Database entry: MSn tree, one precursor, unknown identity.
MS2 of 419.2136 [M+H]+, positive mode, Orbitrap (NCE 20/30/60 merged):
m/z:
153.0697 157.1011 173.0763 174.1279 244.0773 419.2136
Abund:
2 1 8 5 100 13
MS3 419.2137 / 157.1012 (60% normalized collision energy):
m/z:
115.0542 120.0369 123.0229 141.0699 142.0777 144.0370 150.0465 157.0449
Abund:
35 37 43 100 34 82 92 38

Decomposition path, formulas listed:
C26H28FN2O2+, minus C14H15FN2O2 gives C12H13+
Question: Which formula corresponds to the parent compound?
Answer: C26H27FN2O2
Question: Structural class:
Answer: Diphenylethers
Question: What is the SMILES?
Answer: Cc1cc(C)cc(C2CCCN2Cc2ccc(Oc3ccc(C(N)=O)cc3F)cc2)c1
Question: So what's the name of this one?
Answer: Aticaprant
